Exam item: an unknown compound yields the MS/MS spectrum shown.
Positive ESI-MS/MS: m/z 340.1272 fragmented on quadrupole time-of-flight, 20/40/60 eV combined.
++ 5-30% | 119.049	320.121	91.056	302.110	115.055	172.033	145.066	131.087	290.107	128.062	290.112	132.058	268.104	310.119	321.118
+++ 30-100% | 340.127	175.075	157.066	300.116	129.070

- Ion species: [M+H]+
- Which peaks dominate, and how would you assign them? 320.121 C16H16F2N3O2+, 300.116 C16H15FN3O2+, 175.075 C11H11O2+, 129.070 C10H9+, 119.049 C8H7O+
- What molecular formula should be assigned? C16H16F3N3O2
- double_bond_equivalents: 9
- What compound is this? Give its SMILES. Cn1ncc(NC(=O)c2cccc(C3CCOC3)c2)c1C(F)(F)F
